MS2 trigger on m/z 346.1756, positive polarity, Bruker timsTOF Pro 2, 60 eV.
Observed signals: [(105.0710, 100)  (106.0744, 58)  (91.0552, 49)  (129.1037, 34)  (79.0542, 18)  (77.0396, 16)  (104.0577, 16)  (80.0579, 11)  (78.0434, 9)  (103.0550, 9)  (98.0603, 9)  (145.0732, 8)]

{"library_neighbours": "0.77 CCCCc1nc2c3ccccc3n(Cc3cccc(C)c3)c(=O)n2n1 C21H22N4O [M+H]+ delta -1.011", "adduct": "[M+H]+", "formula": "C18H23N3O4", "diagnostic_ions": "91.0552 = benzyl/tropylium, 77.0396 = phenyl", "rdbe": "9", "smiles": "COc1ccccc1CCC(=O)N1CCOC(C)C1c1nc(C)no1"}
